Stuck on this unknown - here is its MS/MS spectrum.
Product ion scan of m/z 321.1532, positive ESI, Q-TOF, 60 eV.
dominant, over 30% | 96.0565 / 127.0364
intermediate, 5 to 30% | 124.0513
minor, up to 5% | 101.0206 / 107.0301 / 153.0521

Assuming [M+H]+, what neutral mass results? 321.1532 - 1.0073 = 320.1459 Da.
We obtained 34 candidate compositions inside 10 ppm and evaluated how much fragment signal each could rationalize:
C13H19F3N4O2 -0.3 ppm, 100%
C11H24N6OS2 +1.9 ppm, 100%
C16H18F2N4O +3.3 ppm, 100%
C9H15F3N10 +8.1 ppm, 100%
Coverage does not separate C16H18F2N4O from C9H15F3N10; the formula is C16H18F2N4O (+3.3 ppm, RDBE 9).
Identify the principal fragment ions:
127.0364 C7H5F2+, loss of C9H14N4O
124.0513 C5H6N3O+, loss of C11H13F2N
Possible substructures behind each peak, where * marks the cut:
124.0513 *C(=O)CCc1nnc[nH]1
The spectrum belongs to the C16H18F2N4O compound O=C(CCc1nnc[nH]1)NC1(c2ccc(F)cc2F)CCCC1.
